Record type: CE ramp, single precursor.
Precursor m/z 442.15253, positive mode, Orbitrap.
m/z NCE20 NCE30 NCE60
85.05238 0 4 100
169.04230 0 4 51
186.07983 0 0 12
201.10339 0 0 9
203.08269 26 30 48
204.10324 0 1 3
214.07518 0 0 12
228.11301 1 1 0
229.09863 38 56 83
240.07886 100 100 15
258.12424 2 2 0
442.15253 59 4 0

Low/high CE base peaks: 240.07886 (C12H15ClNO2+) / 85.05238 (C4H7NO+).
- What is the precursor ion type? [M+H]+
- Molecular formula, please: C23H24ClN3O4
- SMILES: COc1ccc(-c2ccc(=O)n(CCNC(=O)COc3cc(C)c(Cl)c(C)c3)n2)cc1
